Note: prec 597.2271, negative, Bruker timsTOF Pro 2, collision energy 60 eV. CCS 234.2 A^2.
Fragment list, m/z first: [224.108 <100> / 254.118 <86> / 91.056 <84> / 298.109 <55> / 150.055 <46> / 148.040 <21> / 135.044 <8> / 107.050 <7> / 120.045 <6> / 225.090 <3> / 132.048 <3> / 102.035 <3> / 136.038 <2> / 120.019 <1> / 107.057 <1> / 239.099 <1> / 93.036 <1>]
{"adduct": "[2M-H]-", "neutral_mass": "299.1158", "precursor_ion": "C34H33N2O8-", "fragments": "298.109 C17H16NO4-, 254.118 C16H16NO2-, 224.108 C15H14NO-, 150.055 C8H8NO2-, 148.040 C8H6NO2-, 135.044 C8H7O2-, 107.050 C7H7O-, 91.056 C7H7-", "formula": "C17H17NO4", "rdbe": "10", "groups": "carboxylic acid; amide; methoxy; benzene ring", "smiles": "COc1ccc(C(=O)NCCc2cccc(C(=O)O)c2)cc1"}
